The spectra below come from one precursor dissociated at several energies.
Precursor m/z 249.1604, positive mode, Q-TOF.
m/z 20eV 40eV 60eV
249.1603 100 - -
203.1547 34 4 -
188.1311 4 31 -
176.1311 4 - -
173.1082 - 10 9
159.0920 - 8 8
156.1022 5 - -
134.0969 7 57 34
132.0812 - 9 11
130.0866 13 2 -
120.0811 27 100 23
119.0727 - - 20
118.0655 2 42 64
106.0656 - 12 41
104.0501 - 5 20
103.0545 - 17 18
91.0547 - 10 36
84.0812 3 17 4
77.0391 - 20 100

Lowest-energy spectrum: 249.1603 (C14H21N2O2+) on top. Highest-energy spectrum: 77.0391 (C6H5+) on top.
Precursor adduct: [M+H]+. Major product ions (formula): 203.1547 C13H19N2+; 188.1311 C12H16N2+; 134.0969 C9H12N+; 132.0812 C9H10N+; 130.0866 C6H12NO2+; 120.0811 C8H10N+; 118.0655 C8H8N+; 106.0656 C7H8N+. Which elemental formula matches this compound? C14H20N2O2. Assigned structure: CC(C(=O)O)N1CCN(c2ccccc2)C(C)C1.
